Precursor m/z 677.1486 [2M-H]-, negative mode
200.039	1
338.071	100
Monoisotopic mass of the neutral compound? 339.0777
What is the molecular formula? C15H17NO6S
Structural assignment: COCc1cc(C(=O)O)cc(S(=O)(=O)NCc2ccoc2C)c1
Instrument: Bruker timsTOF Pro 2
Energy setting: 20 eV
Collision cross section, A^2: 245.6
